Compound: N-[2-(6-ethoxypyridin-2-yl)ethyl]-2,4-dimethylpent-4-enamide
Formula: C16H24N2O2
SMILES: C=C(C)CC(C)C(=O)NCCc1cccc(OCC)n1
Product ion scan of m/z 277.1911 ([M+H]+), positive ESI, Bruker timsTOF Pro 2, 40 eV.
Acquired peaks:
122.0607 , 100 [C7H8NO+]
104.0502 , 32 [C7H6N+]
150.0922 , 22 [C9H12NO+]
83.0861 , 10 [C6H11+]
110.0606 , 7 [C6H8NO+]
167.1189 , 3 [C9H15N2O+]
78.0346 , 2 [C5H4N+]
138.0923 , 2 [C8H12NO+]
